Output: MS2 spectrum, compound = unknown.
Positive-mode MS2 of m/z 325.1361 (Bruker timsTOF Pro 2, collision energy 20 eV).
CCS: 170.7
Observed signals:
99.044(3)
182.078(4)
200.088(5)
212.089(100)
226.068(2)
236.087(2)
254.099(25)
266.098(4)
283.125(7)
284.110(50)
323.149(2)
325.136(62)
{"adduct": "[M+H-H2O]+", "formula": "C19H19FN2O3", "smiles": "O=C1COc2ccc(CNC3CCCOc4cc(F)ccc43)cc2N1"}
